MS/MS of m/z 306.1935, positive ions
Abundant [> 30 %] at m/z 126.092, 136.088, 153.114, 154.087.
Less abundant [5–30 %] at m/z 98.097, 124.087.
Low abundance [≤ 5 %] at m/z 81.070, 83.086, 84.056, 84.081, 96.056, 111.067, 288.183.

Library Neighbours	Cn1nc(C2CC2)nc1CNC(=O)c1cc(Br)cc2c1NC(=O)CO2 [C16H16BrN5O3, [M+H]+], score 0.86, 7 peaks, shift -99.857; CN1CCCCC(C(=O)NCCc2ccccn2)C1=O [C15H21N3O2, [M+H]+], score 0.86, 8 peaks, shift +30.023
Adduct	[M+H]+
Formula	C15H23N5O2
Fragments	154.087 C8H12NO2+; 153.114 C7H13N4+; 136.088 C7H10N3+; 126.092 C7H12NO+; 124.087 C6H10N3+
Smiles	Cc1nnc(CNC(=O)CC2CCCCNC2=O)n1C1CC1
Name	N-[(4-cyclopropyl-5-methyl-4H-1,2,4-triazol-3-yl)methyl]-2-(2-oxoazepan-3-yl)acetamide
Instrument	Bruker timsTOF Pro 2
Collision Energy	40 eV
Ccs	171.4
